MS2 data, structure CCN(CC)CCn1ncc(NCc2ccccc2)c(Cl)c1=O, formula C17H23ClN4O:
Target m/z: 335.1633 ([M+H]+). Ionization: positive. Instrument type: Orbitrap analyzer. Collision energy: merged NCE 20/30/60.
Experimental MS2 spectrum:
strong (>30%): 91.0538 [C7H7+] 262.0741 [C13H13ClN3O+] 335.1630 [C17H24ClN4O+]
medium (5-30%): 100.1118 [C6H14N+]
weak (<5%): 72.0804 [C4H10N+]
